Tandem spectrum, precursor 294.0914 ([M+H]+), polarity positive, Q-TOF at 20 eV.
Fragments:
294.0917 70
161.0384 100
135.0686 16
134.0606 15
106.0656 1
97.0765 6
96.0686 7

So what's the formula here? C13H15N3O3S. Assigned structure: Cc1nn(C)cc1S(=O)(=O)N1CCOc2ccccc21.
